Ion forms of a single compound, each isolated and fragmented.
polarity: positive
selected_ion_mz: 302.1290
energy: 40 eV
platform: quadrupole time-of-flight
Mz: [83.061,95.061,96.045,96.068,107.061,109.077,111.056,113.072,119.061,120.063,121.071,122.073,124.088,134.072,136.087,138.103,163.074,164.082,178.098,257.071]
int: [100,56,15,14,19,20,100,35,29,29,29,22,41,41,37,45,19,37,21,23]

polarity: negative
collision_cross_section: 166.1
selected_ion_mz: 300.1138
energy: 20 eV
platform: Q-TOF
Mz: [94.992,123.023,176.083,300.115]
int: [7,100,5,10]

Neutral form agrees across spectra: 301.1217 from 302.1290 as [M+H]+; 301.1211 from 300.1138 as [M-H]-.
- Which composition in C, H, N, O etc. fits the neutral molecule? C11H19N5O3S
- Fragmentation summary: from the [M-H]- precursor, 176.083 C9H10N3O-; 123.023 C2H7N2O2S-; 94.992 H3N2O2S-
- Inferred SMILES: CCNS(=O)(=O)NC1CC(=O)N(C)C1c1ccnn1C
